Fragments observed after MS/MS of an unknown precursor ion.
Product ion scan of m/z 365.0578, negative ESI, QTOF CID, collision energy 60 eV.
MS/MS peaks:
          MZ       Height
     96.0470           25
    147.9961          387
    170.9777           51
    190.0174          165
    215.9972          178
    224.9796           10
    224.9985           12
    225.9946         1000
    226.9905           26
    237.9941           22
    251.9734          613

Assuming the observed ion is [M-H]-, M is 365.0578 + 1.0073 = 366.0651 Da.
Mass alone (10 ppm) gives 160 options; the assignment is C16H16Cl2N4O2, error +0.1 ppm, RDBE 10.
Interpreting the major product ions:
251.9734 C10H4Cl2N3O-, loss of C6H11NO
225.9946 C9H6Cl2N3-, loss of C7H9NO2
215.9972 C10H3ClN3O-, loss of C6H12ClNO
190.0174 C9H5ClN3-, loss of C7H10ClNO2
The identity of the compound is CC(=O)N1CCC(C(=O)Nc2cc(-c3cc(Cl)cc(Cl)c3)[nH]n2)C1, formula C16H16Cl2N4O2.
